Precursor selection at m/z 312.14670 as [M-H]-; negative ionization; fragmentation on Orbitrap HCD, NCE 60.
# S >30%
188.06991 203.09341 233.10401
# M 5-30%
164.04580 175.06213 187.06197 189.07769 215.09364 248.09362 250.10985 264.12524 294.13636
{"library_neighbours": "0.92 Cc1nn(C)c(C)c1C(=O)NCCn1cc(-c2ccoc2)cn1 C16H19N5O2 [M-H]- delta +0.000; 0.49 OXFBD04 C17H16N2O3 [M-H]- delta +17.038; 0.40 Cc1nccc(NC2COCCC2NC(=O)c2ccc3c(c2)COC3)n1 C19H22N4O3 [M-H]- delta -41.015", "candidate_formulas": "C16H19N5O2 (+0.3 ppm), C16H27NOS2 (+1.8 ppm), C13H23ClF3N3 (+2.3 ppm), C11H20ClN9 (+3.1 ppm); 13 CHNOPSFCl formulas within 5 ppm", "formula": "C16H19N5O2", "smiles": "C1COCCN1c1nc(C)c(NC(=O)c2ccncc2)c(C)n1"}
